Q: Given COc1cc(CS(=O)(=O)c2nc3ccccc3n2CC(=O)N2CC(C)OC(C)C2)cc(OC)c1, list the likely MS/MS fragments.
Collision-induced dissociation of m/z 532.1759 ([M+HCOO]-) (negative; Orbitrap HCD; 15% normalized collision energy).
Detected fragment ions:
strong (>30%): 215.0375 486.1686
medium (5-30%): 44.9978 63.9620
